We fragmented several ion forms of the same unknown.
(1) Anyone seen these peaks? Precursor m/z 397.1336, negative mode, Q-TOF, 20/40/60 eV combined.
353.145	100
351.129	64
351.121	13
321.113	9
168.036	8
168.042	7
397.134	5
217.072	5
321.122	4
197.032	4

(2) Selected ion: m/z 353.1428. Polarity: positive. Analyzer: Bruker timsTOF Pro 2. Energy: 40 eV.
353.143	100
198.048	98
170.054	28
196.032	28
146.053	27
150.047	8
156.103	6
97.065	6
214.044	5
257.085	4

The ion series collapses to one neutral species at 352.1354 from 397.1336 as [M+HCOO]-, 352.1355 from 353.1428 as [M+H]+.
Formula: C16H18F2N4O3
Fragments: from the [M+HCOO]- precursor, 353.145 C16H19F2N4O3-; 351.129 C16H17F2N4O3-; 217.072 C10H9N4O2-; 168.036 C7H4F2N3-
Smiles: O1CCC2(CC1)CN(C(=O)c1ccc3nnc(C(F)F)n3c1)CCO2
Name: 4-[3-(difluoromethyl)-[1,2,4]triazolo[4,3-a]pyridine-6-carbonyl]-1,9-dioxa-4-azaspiro[5.5]undecane
